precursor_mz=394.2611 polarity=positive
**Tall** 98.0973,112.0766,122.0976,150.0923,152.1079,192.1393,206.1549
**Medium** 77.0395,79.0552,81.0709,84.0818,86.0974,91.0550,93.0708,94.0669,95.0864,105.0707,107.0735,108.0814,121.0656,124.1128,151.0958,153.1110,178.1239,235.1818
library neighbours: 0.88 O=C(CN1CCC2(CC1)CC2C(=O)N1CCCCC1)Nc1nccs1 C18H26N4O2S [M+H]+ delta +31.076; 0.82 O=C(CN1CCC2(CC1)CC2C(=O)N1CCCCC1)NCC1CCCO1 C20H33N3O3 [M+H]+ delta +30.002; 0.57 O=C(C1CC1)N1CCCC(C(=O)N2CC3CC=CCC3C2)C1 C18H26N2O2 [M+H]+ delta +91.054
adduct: [M+H]+
formula: C23H31N5O
precursor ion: C23H32N5O+
smiles: Cn1c(CN2CCC3(CC2)CC3C(=O)N2CCCCC2)nnc1-c1ccccc1
instrument: Bruker timsTOF Pro 2
collision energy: 60 eV
ccs: 202.6
